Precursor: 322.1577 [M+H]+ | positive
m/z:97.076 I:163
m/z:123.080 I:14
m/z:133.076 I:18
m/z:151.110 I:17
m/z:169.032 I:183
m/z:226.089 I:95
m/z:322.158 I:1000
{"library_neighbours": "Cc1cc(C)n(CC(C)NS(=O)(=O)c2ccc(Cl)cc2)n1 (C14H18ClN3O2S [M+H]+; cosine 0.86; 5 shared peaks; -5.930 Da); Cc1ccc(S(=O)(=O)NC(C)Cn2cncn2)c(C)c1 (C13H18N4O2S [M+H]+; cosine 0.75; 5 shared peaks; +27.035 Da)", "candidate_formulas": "C11H24ClN7S (+0.6 ppm), C13H21F2N3O4 (+1.3 ppm), C16H23N3O2S (-2.1 ppm), C16H20FN3O3 (+4.8 ppm); 16 CHNOPSFCl formulas within 5 ppm", "formula": "C16H23N3O2S", "fragments": "226.089 C11H16NO2S+; 169.032 C8H9O2S+; 97.076 C5H9N2+", "smiles": "Cc1cc(C)n(C(C)CNS(=O)(=O)c2ccc(C)c(C)c2)n1", "instrument": "Orbitrap ID-X", "collision_energy": "NCE 20"}
